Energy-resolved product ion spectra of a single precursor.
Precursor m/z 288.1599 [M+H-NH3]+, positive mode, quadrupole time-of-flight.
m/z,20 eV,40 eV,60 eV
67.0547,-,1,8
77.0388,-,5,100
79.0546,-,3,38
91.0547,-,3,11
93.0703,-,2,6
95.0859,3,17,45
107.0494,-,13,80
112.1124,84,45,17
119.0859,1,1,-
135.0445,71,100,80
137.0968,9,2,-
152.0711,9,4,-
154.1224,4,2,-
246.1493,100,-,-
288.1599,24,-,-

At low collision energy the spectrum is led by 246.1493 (C15H20NO2+); at high energy, 77.0388 (C6H5+) takes over.
1. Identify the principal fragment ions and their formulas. 246.1493 C15H20NO2+; 135.0445 C8H7O2+; 112.1124 C7H14N+; 107.0494 C7H7O+; 95.0859 C7H11+; 91.0547 C7H7+; 79.0546 C6H7+; 77.0388 C6H5+
2. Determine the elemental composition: C17H24N2O3
3. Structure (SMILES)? Cc1ccc(O)c(C(=O)NC(CC(N)=O)C2CCCCC2)c1
